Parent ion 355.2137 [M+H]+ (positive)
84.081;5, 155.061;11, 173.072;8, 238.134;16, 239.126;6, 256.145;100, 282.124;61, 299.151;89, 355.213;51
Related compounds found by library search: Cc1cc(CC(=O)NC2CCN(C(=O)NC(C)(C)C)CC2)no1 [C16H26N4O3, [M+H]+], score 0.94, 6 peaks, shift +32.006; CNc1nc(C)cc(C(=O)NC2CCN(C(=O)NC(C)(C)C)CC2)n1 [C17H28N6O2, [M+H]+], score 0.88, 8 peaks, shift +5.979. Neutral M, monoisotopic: 354.2056. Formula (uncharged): C20H26N4O2. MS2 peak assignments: 299.151 C16H19N4O2+; 282.124 C16H16N3O2+; 256.145 C15H18N3O+. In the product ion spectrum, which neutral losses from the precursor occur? C4H8 (butene) to 299.151. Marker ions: 84.081 = tetrahydropyridinium (piperidine type). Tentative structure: c12ccccc1c(C(=O)NC1CCN(C(=O)NC(C)(C)C)CC1)ncc2. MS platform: Bruker timsTOF Pro 2. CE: 20 eV. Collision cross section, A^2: 183.8.
